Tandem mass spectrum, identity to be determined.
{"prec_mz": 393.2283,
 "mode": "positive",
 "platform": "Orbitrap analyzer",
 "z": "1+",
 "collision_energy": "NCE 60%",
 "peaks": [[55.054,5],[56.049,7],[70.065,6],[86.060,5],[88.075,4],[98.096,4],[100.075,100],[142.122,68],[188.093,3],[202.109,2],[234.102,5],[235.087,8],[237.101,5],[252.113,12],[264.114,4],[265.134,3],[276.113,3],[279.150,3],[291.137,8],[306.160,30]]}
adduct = [M+H]+
neutral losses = C4H9NO (morpholine) to 306.160
formula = C23H28N4O2
groups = methoxy; tertiary amine; aniline nitrogen; benzene ring; morpholine; pyrimidine
smiles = CCC(CN1CCOCC1)Nc1nc(-c2ccc(OC)cc2)nc2ccccc12
name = 2-(4-METHOXYPHENYL)-N-[1-(MORPHOLIN-4-YL)BUTAN-2-YL]QUINAZOLIN-4-AMINE
